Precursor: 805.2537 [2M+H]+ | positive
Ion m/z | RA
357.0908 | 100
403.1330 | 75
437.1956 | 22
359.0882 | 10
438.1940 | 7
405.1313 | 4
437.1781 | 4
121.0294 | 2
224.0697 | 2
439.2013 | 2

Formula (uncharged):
C20H22N2O5S
Translate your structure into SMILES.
c1cc(NC(=O)c2cccc(S(=O)(=O)N3CCCC3)c2)ccc1C(=O)OCC
Instrument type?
Bruker timsTOF Pro 2
Energy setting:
20/40/60 eV combined
Collision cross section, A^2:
283.8
